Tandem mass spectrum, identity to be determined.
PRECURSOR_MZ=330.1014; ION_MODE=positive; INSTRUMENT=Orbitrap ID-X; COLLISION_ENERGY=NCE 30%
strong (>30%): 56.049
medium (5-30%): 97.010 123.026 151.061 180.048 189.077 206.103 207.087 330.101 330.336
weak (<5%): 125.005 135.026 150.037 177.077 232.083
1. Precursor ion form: [M+H]+
2. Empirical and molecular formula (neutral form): C15H15N5O2S
3. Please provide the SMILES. C(C(=O)N1CC(Oc2cc(C)nc3ncnn23)C1)c1ccsc1
